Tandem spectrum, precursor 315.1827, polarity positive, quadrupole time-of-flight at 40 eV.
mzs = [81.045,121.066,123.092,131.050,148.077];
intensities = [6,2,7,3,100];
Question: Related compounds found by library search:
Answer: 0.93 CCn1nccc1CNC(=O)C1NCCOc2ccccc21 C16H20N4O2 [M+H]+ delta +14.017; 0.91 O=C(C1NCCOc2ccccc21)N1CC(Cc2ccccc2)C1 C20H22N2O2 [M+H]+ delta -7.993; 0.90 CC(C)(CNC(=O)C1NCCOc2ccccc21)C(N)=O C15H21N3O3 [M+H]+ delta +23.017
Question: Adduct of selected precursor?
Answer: [M+H]+
Question: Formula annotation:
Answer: C17H22N4O2
Question: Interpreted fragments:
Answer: 148.077 C9H10NO+, 123.092 C7H11N2+, 81.045 C4H5N2+
Question: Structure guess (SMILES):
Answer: CC(C)n1ccc(CNC(=O)C2NCCOc3ccccc32)n1
